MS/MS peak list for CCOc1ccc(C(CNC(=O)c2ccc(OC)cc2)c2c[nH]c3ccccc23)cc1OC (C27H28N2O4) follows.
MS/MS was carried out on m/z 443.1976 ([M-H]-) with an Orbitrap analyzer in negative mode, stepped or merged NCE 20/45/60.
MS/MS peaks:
MZ	Abundance	Ion
250.0854	100.0	C16H12NO2-
443.1950	78.9	C27H27N2O4-
235.0620	75.0
236.0698	67.1
150.0548	40.9	C8H8NO2-
41.9979	25.4	CNO-
207.0673	8.1
208.0751	7.5
251.0930	5.3	C16H13NO2-
234.0542	3.0
116.0496	2.5	C8H6N-
